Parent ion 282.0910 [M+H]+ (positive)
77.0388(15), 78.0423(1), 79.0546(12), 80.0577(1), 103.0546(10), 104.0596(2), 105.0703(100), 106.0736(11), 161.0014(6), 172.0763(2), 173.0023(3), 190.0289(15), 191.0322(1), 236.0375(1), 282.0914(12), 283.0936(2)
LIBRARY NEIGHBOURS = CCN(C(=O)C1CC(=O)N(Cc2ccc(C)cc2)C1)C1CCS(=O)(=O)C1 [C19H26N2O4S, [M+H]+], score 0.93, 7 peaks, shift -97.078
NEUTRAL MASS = 281.0834
FORMULA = C12H15N3O3S
RDBE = 7
NAME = 3-amino-5-methyl-N-[(4-methylphenyl)methyl]-1,2-oxazole-4-sulfonamide
SMILES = Cc1ccc(CNS(=O)(=O)c2c(N)noc2C)cc1
INSTRUMENT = Bruker timsTOF Pro 2
COLLISION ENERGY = stepped 20/40/60 eV
CCS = 157.3
